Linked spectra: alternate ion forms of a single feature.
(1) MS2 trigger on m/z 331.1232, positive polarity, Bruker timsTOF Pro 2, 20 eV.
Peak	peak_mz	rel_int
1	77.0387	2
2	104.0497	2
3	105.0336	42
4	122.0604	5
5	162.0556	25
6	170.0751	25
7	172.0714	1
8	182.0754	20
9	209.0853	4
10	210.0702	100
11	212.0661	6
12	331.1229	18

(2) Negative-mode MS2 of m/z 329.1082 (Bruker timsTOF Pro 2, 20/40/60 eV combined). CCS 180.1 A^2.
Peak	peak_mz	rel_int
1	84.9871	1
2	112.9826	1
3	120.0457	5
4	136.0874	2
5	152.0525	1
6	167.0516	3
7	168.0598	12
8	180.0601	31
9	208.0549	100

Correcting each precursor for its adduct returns 330.1159 from 331.1232 as [M+H]+, 330.1155 from 329.1082 as [M-H]-.
Question: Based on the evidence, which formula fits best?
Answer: C16H18N4O2S
Question: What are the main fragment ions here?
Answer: from the [M+H]+ precursor, 210.0702 C9H12N3OS+; 182.0754 C8H12N3S+; 170.0751 C7H12N3S+; 162.0556 C9H8NO2+; 105.0336 C7H5O+
Question: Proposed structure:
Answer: O=C(CSc1nnc(C2CCCC2)[nH]1)NC(=O)c1ccccc1
